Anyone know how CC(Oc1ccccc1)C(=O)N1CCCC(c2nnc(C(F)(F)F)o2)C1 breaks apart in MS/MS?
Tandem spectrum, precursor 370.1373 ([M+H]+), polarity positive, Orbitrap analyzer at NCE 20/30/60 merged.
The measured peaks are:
large [above 30% of base peak]: m/z 370.137 [C17H19F3N3O3+]	276.095 [C11H13F3N3O2+]	248.100 [C10H13F3N3O+]	222.085 [C8H11F3N3O+]	121.064 [C8H9O+]	93.070 [C7H9+]
medium [5-30%]: m/z 193.058 [C7H8F3N2O+]	105.044 [C6H5N2+]	95.049 [C6H7O+]	91.054 [C7H7+]	83.073 [C5H9N+]	55.018 [C3H3O+]
